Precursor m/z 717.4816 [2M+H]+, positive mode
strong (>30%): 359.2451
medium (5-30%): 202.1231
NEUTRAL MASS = 358.2369
FORMULA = C20H30N4O2
PRECURSOR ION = C40H61N8O4+
SMILES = C1CCCCN(c2ccc(C(=O)N3CCC(NC(=O)NC)CC3)cc2)C1
INSTRUMENT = Bruker timsTOF Pro 2
COLLISION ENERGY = 20 eV
CCS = 275.4
